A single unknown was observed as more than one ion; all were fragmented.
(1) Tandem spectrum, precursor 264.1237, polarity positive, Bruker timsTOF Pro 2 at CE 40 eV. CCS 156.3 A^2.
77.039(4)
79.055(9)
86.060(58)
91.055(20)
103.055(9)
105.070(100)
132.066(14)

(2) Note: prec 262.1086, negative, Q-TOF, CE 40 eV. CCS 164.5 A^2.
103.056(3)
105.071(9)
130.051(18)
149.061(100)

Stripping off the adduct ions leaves 263.1164 from 264.1237 as [M+H]+; 263.1159 from 262.1086 as [M-H]-.
Which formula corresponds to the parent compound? C14H17NO4. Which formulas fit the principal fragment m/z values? from the [M-H]- precursor, 130.051 C5H8NO3-, 105.071 C8H9-, 103.056 C8H7-. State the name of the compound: 4-(3-phenylpropanoyl)morpholine-3-carboxylic acid. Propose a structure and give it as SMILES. O=C(O)C1COCCN1C(=O)CCc1ccccc1.
